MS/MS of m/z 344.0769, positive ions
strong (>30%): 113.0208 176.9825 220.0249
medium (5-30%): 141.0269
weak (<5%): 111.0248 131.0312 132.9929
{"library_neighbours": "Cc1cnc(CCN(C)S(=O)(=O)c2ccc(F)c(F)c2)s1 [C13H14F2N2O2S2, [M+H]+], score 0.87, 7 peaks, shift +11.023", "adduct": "[M+H]+", "formula": "C15H15F2NO4S", "fragments": "220.0249 C8H8F2NO2S+, 176.9825 C6H3F2O2S+, 113.0208 C6H3F2+", "rdbe": "8", "smiles": "COc1ccccc1OCCNS(=O)(=O)c1cc(F)cc(F)c1", "instrument": "Bruker timsTOF Pro 2", "collision_energy": "20/40/60 eV combined", "ccs": "181.9"}
